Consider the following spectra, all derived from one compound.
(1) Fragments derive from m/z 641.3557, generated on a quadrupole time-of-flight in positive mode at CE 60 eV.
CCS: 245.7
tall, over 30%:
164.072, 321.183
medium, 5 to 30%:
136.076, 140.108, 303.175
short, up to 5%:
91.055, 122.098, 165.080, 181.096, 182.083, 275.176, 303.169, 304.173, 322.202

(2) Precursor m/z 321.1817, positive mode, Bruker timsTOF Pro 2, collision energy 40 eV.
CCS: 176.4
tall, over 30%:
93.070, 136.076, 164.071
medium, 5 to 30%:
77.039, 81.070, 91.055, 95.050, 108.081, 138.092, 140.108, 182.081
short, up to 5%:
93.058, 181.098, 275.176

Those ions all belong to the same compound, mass 320.1742 from 641.3557 as [2M+H]+; 320.1744 from 321.1817 as [M+H]+.
Q: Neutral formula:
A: C17H24N2O4
Q: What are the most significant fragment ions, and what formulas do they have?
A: from the [M+H]+ precursor, 182.081 C9H12NO3+, 164.071 C9H10NO2+, 136.076 C8H10NO+, 93.070 C7H9+, 91.055 C7H7+
Q: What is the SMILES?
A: CC(C)c1cc(C(=O)N2CCCCC2CCC(=O)O)cc(O)n1
